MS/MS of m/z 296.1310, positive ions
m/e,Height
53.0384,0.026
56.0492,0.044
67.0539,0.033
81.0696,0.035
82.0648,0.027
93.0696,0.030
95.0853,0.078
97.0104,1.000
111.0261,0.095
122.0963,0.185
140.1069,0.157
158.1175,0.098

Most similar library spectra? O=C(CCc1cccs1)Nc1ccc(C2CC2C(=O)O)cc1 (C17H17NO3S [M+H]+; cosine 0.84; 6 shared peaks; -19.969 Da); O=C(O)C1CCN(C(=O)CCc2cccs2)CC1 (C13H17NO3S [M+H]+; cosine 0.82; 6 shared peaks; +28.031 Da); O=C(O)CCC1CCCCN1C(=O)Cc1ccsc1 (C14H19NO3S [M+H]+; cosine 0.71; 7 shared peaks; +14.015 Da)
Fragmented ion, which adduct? [M+H]+
Suggest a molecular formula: C15H21NO3S
Note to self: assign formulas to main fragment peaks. 158.1175 C8H16NO2+, 140.1069 C8H14NO+, 122.0963 C8H12N+, 111.0261 C6H7S+, 97.0104 C5H5S+, 95.0853 C7H11+, 81.0696 C6H9+, 56.0492 C3H6N+
SMILES: C(=O)(O)CCC1CCN(C(=O)CCc2cccs2)CC1
Instrument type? Orbitrap ID-X
Energy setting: 60% (normalized)
